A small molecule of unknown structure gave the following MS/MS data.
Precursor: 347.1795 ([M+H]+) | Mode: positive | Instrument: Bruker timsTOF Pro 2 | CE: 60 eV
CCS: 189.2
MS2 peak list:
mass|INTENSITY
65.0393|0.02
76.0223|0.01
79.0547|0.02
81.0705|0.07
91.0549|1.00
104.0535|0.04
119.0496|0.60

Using [M+H]+, the arithmetic 347.1795 - 1.0073 gives 346.1722 Da for M.
How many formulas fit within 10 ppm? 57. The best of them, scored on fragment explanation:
C12H26N8S2 +0.1 ppm, 100%
C19H26N2O2S +2.1 ppm, 100%
C14H27ClN6S +4.6 ppm, 100%
Equal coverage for C19H26N2O2S and C12H26N8S2 in the MS/MS; the formula we report is C19H26N2O2S (+2.1 ppm, RDBE 8).
Formulas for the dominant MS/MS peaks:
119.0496 C8H7O+, loss of C11H20N2OS
104.0535 C4H10NS+, loss of C15H17NO2
91.0549 C7H7+, loss of C12H20N2O2S
81.0705 C6H9+, loss of C13H18N2O2S
Candidate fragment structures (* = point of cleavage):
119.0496 *C(=O)c1ccc(C)cc1
104.0535 *N1CCSCC1
91.0549 *c1ccc(C)cc1
81.0705 *C1CCC(*)CC1
It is 4-methyl-N-[4-(thiomorpholine-4-carbonyl)cyclohexyl]benzamide, C19H26N2O2S; SMILES string Cc1ccc(C(=O)NC2CCC(C(=O)N3CCSCC3)CC2)cc1.
